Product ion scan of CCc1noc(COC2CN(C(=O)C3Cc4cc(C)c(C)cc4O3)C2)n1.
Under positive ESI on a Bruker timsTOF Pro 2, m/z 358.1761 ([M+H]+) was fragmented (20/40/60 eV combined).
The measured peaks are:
81.0446  16
91.0542  12
109.0761  12
111.0557  7
113.0709  6
119.0859  65
147.0809  55
157.0616  5
173.0601  3
200.1076  4
202.1227  6
358.1766  100
